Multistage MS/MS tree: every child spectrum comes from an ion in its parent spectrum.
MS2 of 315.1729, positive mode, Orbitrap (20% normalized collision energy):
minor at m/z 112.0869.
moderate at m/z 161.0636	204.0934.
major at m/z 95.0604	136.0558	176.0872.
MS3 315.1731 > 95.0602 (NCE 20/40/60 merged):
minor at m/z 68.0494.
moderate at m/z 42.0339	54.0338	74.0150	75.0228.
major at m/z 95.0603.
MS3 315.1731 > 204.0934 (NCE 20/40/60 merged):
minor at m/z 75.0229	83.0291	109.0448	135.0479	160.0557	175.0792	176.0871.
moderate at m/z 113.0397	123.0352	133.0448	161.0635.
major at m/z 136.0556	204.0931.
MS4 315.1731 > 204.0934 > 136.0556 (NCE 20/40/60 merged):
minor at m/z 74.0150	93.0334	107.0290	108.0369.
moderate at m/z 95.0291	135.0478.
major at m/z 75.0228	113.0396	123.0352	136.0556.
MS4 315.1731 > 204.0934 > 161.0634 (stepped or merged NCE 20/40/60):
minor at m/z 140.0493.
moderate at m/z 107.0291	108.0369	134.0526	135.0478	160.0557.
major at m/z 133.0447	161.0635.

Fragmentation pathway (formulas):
C16H20FN6+ -(C11H13FN4)-> C5H7N2+
C16H20FN6+ -(C5H9N3)-> C11H11FN3+ -(CH3N2)-> C10H8FN+
The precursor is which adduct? [M+H]+. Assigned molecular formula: C16H19FN6. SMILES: Cc1c(C(C)NCc2cnn(C)c2)nnn1-c1ccc(F)cc1.
